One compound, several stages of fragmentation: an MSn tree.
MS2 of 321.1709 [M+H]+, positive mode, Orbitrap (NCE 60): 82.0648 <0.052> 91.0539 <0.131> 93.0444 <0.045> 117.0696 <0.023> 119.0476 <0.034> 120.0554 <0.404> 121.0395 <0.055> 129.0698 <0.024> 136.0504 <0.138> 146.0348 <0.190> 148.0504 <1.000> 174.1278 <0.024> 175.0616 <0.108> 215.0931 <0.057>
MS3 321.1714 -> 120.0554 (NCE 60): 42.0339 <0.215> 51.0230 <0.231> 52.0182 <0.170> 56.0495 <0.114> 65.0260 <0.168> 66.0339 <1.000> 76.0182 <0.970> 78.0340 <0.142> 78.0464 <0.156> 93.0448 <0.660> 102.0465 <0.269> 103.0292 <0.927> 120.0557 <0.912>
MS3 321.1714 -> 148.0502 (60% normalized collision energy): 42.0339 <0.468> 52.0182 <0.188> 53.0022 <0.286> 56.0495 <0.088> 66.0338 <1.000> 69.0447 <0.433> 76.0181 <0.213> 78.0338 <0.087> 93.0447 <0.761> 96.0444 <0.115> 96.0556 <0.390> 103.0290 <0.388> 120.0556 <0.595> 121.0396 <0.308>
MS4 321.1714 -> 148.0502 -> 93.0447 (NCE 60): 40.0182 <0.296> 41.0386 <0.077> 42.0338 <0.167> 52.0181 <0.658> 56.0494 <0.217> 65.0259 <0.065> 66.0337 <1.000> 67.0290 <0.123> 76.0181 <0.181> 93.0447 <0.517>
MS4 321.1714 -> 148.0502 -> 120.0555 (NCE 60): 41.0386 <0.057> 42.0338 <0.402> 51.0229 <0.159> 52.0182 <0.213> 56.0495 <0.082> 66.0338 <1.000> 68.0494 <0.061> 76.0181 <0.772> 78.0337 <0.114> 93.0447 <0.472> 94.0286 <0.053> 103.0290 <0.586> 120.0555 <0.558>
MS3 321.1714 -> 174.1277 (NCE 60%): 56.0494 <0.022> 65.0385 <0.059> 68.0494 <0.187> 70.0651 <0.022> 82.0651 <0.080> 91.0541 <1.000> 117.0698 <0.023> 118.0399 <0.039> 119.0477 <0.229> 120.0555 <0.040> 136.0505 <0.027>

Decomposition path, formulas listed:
C19H21N4O+ -(C13H15NO)-> C6H6N3+
C19H21N4O+ -(C12H15N)-> C7H6N3O+ -(C2HNO)-> C5H5N2+
C19H21N4O+ -(C12H15N)-> C7H6N3O+ -(CO)-> C6H6N3+
C19H21N4O+ -(C7H5N3O)-> C12H16N+
formula: C19H20N4O
smiles: CC1CN(C(=O)c2cnc3nc[nH]c3c2)CCC1c1ccccc1
